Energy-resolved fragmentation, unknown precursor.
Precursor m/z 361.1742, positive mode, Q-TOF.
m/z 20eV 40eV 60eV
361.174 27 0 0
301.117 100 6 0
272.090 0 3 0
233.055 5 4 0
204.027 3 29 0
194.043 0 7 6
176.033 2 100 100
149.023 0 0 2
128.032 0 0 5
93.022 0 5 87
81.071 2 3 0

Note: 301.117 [C14H16F3N2O2+] is the top peak at low CE, replaced by 176.033 [C7H5F3NO+] once the energy is high.
adduct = [M+H]+
fragments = 301.117 C14H16F3N2O2+, 204.027 C8H5F3NO2+, 176.033 C7H5F3NO+
formula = C17H23F3N2O3
smiles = CCCOC1CCCN(C(=O)c2cccc(OCC(F)(F)F)n2)CC1
